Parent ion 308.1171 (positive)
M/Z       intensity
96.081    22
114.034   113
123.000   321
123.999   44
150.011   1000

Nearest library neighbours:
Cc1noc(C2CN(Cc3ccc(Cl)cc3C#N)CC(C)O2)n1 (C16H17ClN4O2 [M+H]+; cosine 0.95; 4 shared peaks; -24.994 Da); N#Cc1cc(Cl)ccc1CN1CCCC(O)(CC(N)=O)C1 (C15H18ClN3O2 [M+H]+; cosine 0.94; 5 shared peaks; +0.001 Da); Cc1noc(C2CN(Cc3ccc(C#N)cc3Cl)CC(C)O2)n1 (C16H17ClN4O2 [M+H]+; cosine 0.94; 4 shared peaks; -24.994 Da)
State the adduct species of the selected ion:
[M+H]+
Possible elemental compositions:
C15H18ClN3O2 (+3.5 ppm), C10H15F6N3O (-6.9 ppm), C9H18F4N3O2P (+8.3 ppm), C16H13N5O2 (+9.4 ppm), C20H18ClN (-9.6 ppm); 42 CHNOPSFCl formulas within 10 ppm
Composition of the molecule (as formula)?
C15H18ClN3O2
Best-matching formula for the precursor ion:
C15H19ClN3O2+
Main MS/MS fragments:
150.011 C8H5ClN+, 123.000 C7H4Cl+, 114.034 C8H4N+
Compound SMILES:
N#Cc1ccc(CN2CCCC(O)(CC(N)=O)C2)c(Cl)c1
Instrument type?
Bruker timsTOF Pro 2
Which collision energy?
60 eV
